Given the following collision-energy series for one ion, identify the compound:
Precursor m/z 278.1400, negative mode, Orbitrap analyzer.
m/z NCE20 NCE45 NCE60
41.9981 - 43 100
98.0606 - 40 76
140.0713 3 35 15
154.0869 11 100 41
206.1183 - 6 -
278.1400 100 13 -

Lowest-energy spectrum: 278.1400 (C15H20NO4-) on top. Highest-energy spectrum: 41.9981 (CNO-) on top.
Give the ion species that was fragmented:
[M-H]-
So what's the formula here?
C15H21NO4
Q: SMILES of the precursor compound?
O=C(NC1CC=CCC1C(=O)O)C1CCC2CC1CO2
